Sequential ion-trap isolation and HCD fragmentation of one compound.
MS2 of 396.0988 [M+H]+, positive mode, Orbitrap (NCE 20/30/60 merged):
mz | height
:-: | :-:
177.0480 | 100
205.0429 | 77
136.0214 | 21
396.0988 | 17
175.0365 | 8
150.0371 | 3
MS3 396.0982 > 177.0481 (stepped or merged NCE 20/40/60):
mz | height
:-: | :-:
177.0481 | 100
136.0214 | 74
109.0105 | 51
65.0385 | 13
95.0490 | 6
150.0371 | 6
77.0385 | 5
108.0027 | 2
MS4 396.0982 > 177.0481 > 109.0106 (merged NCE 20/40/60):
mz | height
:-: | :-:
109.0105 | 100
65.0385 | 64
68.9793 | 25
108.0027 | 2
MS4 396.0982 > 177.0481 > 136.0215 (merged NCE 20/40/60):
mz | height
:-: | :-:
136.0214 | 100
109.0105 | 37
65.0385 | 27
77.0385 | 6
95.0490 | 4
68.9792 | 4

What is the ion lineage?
C18H17F3N3O2S+ -(C9H8F3NO2)-> C9H9N2S+ -(C2H3N)-> C7H6NS+
1. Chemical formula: C18H16F3N3O2S
2. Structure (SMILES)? CN(CC(=O)NCc1ccc(OC(F)(F)F)cc1)c1nc2ccccc2s1
